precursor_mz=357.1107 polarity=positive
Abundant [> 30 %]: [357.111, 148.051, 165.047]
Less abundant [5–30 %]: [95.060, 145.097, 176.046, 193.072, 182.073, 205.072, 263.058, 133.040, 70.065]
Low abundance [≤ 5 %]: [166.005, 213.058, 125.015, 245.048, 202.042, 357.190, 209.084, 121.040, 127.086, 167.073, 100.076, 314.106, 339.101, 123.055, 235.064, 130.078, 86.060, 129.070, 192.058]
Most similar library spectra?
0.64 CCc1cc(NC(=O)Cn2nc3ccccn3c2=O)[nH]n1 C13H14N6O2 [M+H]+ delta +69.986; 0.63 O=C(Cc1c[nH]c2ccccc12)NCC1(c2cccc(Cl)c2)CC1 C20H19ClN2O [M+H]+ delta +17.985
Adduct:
[M+H]+
Formulas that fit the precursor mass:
C18H17ClN4O2 (-1.6 ppm), C15H20N2O6S (-2.2 ppm), C9H19F3N2O9 (-2.4 ppm); 53 CHNOPSFCl formulas within 5 ppm
Deduce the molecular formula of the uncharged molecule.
C18H17ClN4O2
Ion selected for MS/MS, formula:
C18H18ClN4O2+
Characteristic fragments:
125.015 = chlorobenzyl, 70.065 = pyrrolinium (proline/pyrrolidine immonium)
Translate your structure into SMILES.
O=C(Cn1nc2ccccn2c1=O)N1CCCC1c1ccccc1Cl
Instrument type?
Orbitrap ID-X
Energy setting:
NCE 20
